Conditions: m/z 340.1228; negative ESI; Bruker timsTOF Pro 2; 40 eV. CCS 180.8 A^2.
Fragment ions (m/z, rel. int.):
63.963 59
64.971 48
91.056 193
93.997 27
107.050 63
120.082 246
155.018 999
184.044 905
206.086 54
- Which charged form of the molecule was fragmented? [M-H]-
- Monoisotopic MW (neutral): 341.1297
- State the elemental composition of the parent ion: C16H22NO5S-
- List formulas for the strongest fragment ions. 184.044 C8H10NO2S-; 155.018 C7H7O2S-; 91.056 C7H7-
- What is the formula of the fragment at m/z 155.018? C7H7O2S-
- How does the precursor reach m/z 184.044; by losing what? C8H12O3
- Empirical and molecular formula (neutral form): C16H23NO5S
- How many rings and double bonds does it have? 6
- Substructure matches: carboxylic acid; methoxy; sulfonamide; benzene ring
- Structure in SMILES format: COC1CCC(N(C)S(=O)(=O)c2cc(C)ccc2C(=O)O)CC1
